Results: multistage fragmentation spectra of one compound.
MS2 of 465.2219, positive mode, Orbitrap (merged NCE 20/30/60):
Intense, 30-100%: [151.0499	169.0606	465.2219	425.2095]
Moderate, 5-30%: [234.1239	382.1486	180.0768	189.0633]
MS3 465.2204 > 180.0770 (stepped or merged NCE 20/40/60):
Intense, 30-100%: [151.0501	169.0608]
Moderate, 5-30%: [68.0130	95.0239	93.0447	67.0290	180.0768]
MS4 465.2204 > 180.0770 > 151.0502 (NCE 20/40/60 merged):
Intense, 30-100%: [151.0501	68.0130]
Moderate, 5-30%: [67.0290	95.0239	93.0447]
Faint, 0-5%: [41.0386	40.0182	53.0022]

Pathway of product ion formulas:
C22H28F3N6O2+ -(C14H18F3N3)-> C8H10N3O2+ -(CH3N)-> C7H7N2O2+
Q: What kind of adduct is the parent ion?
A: [M+H]+
Q: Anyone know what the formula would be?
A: C22H27F3N6O2
Q: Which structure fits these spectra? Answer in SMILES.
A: O=C(c1cc2n(n1)CCCO2)N1CCC(N2CCN(c3ccc(C(F)(F)F)cn3)CC2)CC1
